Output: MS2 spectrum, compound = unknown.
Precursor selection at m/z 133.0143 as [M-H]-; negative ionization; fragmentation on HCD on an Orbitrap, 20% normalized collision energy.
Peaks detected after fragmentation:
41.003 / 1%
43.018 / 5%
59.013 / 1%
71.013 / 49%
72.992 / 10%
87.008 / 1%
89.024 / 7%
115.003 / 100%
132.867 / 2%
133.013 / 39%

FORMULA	C4H6O5
SMILES	O=C(O)CC(O)C(=O)O
NAME	malic acid
REPORTED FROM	Vaccinium macrocarpon, Caenorhabditis elegans, Rheum rhabarbarum, Punica granatum and others
